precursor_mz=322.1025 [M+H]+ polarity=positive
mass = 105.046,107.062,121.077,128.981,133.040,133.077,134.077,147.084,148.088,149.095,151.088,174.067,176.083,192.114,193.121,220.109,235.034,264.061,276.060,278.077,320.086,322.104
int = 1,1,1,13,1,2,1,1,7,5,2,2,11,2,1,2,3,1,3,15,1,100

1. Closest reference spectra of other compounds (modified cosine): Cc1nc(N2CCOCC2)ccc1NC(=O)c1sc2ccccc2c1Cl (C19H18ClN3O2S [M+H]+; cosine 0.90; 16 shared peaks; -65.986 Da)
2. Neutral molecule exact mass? 321.0947
3. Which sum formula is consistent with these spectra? C15H16FN3O2S
4. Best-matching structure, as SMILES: Cc1nc(N2CCOCC2)ccc1NC(=O)c1sccc1F
5. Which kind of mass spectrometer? Bruker timsTOF Pro 2
6. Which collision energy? 20/40/60 eV combined
7. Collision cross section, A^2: 176.8
